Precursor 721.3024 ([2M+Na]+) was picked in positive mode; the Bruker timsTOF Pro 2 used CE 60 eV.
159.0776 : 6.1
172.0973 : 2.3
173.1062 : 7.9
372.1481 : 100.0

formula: C16H23N5O2S
smiles: CCc1nc(S(=O)(=O)N(C)c2nc(C)cc(C)n2)cn1CC1CC1
